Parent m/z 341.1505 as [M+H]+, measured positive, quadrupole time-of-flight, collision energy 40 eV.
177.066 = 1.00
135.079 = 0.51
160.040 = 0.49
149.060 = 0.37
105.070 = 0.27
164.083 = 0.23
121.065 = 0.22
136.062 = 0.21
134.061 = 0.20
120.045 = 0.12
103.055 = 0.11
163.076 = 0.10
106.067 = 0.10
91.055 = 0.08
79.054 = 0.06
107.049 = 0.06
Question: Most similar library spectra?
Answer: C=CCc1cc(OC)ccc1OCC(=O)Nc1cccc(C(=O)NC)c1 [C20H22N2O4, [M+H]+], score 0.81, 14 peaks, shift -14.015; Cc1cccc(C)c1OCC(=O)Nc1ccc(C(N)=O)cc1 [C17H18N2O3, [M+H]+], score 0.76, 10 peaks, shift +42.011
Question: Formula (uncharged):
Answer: C19H20N2O4
Question: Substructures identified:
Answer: amide, methoxy, benzene ring
Question: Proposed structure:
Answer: C=CCc1cc(OC)ccc1OCC(=O)Nc1ccc(C(N)=O)cc1
